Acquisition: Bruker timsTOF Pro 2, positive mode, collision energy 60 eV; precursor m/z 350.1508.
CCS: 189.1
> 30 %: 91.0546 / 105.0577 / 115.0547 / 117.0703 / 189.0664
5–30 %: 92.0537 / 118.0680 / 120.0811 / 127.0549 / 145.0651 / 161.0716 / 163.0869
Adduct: [M+H]+
Formula: C20H19N3O3
Smiles: O=C(NCCc1cc2ccccc2o1)c1ccc(N2CCNC2=O)cc1
